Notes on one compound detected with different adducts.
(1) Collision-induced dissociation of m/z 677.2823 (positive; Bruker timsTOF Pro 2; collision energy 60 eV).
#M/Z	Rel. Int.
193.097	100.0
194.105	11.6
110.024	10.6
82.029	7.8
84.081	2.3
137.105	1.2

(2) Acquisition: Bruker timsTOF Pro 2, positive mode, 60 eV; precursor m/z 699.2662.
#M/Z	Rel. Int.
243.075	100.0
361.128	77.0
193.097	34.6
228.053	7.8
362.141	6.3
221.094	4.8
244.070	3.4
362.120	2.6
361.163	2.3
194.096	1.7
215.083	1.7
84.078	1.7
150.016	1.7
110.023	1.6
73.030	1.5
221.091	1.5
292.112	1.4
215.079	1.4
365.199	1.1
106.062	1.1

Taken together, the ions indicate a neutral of 338.1375 from 677.2823 as [2M+H]+, 338.1385 from 699.2662 as [2M+Na]+.
FORMULA: C18H18N4O3
FRAGMENTS: from the [2M+Na]+ precursor, 361.128 C18H18N4NaO3+; 193.097 C10H13N2O2+
SMILES: Cc1cc(C(=O)N2CCCCC2c2nc(-c3ccccc3)no2)on1
